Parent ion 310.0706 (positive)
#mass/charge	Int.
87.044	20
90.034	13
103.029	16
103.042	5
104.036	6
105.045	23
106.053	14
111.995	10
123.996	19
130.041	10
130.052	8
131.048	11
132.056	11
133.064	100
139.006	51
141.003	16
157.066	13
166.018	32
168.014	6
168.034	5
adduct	[M+H]+
neutral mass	309.0629
formula	C12H12ClN5O3
fragments	130.041 C7H4N3+; 123.996 C6H3ClN+; 104.036 C3H6NO3+; 90.034 C6H4N+; 87.044 C4H7O2+
smiles	O=C(Nc1cc(-n2cnnn2)ccc1Cl)C1COCCO1
name	N-[2-chloro-5-(1H-1,2,3,4-tetrazol-1-yl)phenyl]-1,4-dioxane-2-carboxamide
instrument	Bruker timsTOF Pro 2
collision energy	60 eV
ccs	176.5
